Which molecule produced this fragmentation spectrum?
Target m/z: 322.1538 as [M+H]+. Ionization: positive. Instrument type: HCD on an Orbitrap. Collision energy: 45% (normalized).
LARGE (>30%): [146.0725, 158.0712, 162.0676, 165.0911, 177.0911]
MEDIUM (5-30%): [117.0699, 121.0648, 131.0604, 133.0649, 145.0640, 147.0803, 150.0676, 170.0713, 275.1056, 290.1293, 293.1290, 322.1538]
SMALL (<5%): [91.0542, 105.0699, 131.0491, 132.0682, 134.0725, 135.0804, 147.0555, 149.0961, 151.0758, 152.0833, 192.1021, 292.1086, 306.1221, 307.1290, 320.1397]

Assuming [M+H]+, subtracting the adduct gives 322.1538 - 1.0073 = 321.1465 Da for the neutral.
5 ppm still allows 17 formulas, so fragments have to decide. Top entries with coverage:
C9H17F2N9O2 -2.5 ppm, 76%
C19H19N3O2 -3.7 ppm, 99%
C10H21FN7O2P -4.1 ppm, 74%
C11H21ClFN7O -4.6 ppm, 70%
C12H24F4NO2P -4.8 ppm, 53%
C19H19N3O2 (-3.7 ppm, RDBE 12) gives the best fit to the product ions.
MS2 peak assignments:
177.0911 C11H13O2+, loss of C8H7N3
170.0713 C10H8N3+, loss of C9H12O2
165.0911 C10H13O2+, loss of C9H7N3
162.0676 C10H10O2+, loss of C9H10N3
158.0712 C9H8N3+, loss of C10H12O2
150.0676 C9H10O2+, loss of C10H10N3
146.0725 C10H10O+, loss of C9H10N3O
121.0648 C8H9O+, loss of C11H11N3O; methoxybenzyl
117.0699 C9H9+, loss of C10H11N3O2
Substructures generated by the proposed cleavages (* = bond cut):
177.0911 *CCc1cc(OC)c(OC)cc1C*
This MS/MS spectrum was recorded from COc1cc2c(cc1OC)CN(c1cnc3ccccc3n1)CC2, which has the formula C19H19N3O2.
